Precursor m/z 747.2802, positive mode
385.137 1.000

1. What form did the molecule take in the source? [2M+Na]+
2. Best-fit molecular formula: C19H23FN2O2S
3. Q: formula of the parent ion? C38H46F2N4NaO4S2+
4. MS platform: Bruker timsTOF Pro 2
5. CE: 20 eV
6. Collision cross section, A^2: 269.7
